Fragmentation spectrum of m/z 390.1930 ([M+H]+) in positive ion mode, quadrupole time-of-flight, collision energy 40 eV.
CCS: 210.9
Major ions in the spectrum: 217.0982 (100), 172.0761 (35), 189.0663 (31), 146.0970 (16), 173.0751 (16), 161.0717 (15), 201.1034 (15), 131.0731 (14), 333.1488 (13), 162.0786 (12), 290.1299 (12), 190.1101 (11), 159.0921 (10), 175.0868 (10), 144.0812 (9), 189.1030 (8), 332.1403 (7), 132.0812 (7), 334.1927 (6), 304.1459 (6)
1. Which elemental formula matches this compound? C22H23N5O2
2. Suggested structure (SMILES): c1cc(C)ccc1-n1nnc(C(=O)Nc2ccc3c(c2)CCC(=O)N3CC)c1C
3. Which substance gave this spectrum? N-(1-ethyl-2-oxo-1,2,3,4-tetrahydroquinolin-6-yl)-5-methyl-1-(4-methylphenyl)-1H-1,2,3-triazole-4-carboxamide
